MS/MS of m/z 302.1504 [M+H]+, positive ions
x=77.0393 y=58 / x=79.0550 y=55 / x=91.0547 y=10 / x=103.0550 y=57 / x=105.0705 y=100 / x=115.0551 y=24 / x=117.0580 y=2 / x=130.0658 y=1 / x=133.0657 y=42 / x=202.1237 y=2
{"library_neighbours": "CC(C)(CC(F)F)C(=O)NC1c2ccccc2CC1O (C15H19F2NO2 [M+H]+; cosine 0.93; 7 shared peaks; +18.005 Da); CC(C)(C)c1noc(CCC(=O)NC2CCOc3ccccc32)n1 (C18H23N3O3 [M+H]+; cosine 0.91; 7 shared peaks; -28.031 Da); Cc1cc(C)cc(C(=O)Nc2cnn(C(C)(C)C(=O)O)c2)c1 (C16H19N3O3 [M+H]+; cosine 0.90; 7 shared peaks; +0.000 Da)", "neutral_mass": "301.1426", "formula": "C16H19N3O3", "smiles": "CCc1ccccc1C(=O)NC1COCC1Oc1cn[nH]c1", "instrument": "Bruker timsTOF Pro 2", "collision_energy": "60 eV", "ccs": "168.5"}
